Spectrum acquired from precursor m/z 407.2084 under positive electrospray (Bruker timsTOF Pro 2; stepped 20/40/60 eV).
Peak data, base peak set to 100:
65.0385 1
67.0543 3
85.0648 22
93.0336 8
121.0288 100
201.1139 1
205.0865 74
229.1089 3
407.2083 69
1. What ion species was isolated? [M+H]+
2. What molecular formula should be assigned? C23H26N4O3
3. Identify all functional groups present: amide; benzene ring; pyridine; piperidine
4. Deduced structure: O=C(c1ccc(OCC2CCCO2)cc1)N1CCC(c2nnc3ccccn23)CC1
